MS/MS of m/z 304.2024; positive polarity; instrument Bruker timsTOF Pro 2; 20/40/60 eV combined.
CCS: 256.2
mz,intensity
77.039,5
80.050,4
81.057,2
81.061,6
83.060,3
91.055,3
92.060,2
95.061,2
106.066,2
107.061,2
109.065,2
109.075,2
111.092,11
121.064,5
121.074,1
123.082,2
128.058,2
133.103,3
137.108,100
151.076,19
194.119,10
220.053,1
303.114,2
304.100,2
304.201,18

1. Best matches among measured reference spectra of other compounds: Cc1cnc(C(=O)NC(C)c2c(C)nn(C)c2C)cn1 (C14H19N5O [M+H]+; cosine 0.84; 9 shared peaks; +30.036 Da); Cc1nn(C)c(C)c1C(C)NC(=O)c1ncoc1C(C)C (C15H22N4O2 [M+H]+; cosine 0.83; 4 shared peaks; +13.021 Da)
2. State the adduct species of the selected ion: [M+H]+
3. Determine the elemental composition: C17H25N3O2
4. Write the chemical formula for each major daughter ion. 194.119 C11H16NO2+, 151.076 C9H11O2+, 137.108 C8H13N2+, 121.064 C8H9O+, 111.092 C6H11N2+, 91.055 C7H7+, 80.050 C5H6N+, 77.039 C6H5+
5. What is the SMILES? COc1ccc(OC)c(CNC(C)c2c(C)nn(C)c2C)c1
